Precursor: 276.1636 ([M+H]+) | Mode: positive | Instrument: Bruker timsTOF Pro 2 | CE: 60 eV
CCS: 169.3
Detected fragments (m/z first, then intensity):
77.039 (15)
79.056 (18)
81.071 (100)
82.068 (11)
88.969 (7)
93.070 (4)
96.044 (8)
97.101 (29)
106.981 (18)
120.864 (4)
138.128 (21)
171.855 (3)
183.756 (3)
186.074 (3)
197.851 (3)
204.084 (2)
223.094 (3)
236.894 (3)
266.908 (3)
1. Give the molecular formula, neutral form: C13H25NO3S
2. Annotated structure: CC(C)CS(=O)(=O)CC(=O)NC1CCC(C)CC1
